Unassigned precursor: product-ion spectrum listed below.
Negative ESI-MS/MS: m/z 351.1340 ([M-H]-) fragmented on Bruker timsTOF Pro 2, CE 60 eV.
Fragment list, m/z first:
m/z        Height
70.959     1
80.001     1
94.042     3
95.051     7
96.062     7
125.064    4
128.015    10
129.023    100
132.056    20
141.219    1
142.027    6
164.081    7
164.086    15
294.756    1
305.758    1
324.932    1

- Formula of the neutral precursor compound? C15H21ClN6O2
- Canonical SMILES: COCc1nc2n(n1)CC(NC(=O)Cn1nc(C)c(Cl)c1C)CC2
